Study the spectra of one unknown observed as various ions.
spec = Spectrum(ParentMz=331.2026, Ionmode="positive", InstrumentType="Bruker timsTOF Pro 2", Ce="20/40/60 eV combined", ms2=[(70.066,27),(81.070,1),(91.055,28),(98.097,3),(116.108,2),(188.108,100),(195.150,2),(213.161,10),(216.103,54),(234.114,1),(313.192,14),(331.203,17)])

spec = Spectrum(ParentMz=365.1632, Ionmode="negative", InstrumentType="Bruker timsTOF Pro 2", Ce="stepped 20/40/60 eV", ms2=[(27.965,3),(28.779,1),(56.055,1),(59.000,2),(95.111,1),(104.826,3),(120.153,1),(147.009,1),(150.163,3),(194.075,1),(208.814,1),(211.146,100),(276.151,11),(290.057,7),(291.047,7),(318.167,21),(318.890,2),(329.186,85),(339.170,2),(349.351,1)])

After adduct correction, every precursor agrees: 330.1953 from 331.2026 as [M+H]+; 330.1938 from 365.1632 as [M+Cl]-.
{"formula": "C19H26N2O3", "fragments": "from the [M+Cl]- precursor, 329.186 C19H25N2O3-; 211.146 C11H19N2O2-", "smiles": "O=C(NCC1(CO)CCC1)C1CCCN1C(=O)Cc1ccccc1"}
